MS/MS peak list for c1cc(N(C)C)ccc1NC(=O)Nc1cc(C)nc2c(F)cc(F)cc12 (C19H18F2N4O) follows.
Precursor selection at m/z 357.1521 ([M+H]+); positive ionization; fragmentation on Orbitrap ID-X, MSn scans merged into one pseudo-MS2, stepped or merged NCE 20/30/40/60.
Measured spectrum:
s [over 30%]: m/z 195.0726
m [5 to 30%]: m/z 357.1517 221.0520 154.0461 148.0556
w [up to 5%]: m/z 170.0412 158.0399 121.0448
